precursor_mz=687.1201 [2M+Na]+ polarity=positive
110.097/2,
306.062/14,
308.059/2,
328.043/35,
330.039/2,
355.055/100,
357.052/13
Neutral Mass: 332.0653
Formula: C16H16N2O2S2
Fragments: 355.055 C16H16N2NaO2S2+; 328.043 C15H15NNaO2S2+; 306.062 C15H16NO2S2+
Smiles: N#CC1(N(C2CC2)S(=O)(=O)c2csc3ccccc23)CCC1
Name: N-(1-cyanocyclobutyl)-N-cyclopropyl-1-benzothiophene-3-sulfonamide
Instrument: Bruker timsTOF Pro 2
Collision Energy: 40 eV
Ccs: 250.6
